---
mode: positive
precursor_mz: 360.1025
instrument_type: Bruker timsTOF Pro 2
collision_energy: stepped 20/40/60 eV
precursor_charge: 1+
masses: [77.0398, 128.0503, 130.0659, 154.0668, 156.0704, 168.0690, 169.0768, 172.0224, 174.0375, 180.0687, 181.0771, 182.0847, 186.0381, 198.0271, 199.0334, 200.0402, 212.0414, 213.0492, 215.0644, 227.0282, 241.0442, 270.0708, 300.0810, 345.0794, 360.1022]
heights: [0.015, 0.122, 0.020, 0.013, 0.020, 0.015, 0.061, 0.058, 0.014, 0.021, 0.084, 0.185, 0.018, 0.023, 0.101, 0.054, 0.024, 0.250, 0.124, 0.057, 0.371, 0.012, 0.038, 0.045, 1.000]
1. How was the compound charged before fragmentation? [M+H]+
2. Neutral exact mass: 359.0940
3. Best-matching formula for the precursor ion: C17H18N3O4S+
4. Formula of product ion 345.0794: C16H15N3O4S+
5. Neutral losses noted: CH3 (a methyl radical) to 345.0794
6. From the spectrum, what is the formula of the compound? C17H17N3O4S
7. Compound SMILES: COC(=O)C(O)CNC(=O)c1cc2c(C)nn(-c3ccccc3)c2s1
